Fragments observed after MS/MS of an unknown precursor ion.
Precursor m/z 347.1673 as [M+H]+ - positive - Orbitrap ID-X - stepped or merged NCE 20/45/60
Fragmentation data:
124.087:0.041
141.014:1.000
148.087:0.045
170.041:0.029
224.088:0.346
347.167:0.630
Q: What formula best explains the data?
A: C18H20F2N4O
Q: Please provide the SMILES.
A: Cc1cnc(N(C)C2CCCN(C(=O)c3c(F)cccc3F)C2)nc1
